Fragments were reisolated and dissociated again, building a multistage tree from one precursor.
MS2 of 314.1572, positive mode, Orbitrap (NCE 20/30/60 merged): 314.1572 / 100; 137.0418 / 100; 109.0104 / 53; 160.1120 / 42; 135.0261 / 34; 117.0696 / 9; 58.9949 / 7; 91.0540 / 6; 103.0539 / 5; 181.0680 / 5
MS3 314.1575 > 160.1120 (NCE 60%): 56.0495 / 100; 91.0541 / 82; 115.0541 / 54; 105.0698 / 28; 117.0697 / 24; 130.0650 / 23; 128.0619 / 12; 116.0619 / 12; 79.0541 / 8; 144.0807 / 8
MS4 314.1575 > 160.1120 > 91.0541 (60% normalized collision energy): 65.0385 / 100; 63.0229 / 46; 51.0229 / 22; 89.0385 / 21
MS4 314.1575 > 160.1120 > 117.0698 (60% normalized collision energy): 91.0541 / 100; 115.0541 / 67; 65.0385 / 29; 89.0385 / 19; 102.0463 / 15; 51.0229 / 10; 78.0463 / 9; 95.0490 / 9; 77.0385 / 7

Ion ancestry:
C19H24NOS+ -(C8H10OS)-> C11H14N+ -(C4H7N)-> C7H7+
C19H24NOS+ -(C8H10OS)-> C11H14N+ -(C2H5N)-> C9H9+
adduct: [M+H]+
formula: C19H23NOS
name: 2-(3,4-dihydro-2(1H)-isoquinolinyl)ethyl 2-(phenylsulfanyl)ethyl ether
smiles: c1ccc(SCCOCCN2CCc3ccccc3C2)cc1
